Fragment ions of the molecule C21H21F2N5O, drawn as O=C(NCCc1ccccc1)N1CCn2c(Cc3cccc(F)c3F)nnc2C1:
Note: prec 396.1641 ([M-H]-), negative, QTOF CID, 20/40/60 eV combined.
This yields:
<mass>249.097 187.056 229.090 159.036 396.167 207.062 173.041 127.030</mass>
<relInt>100.0 78.8 63.7 22.9 13.7 11.7 5.9 4.9</relInt>
<annotation>"C12H11F2N4-" "" "" "C9H4FN2-" "C21H20F2N5O-" "" "" ""</annotation>
CCS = 194.2
